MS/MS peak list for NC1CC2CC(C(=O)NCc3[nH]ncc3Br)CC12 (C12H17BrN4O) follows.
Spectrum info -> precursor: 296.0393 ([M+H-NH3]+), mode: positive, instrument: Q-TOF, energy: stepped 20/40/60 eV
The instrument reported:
Abundant: 77.0392, 93.0705, 158.9554, 175.9825, 296.0397. Less abundant: 91.0545, 95.0866, 121.0654, 131.9455, 138.0917. Low abundance: 80.0375, 201.9616, 278.0314.
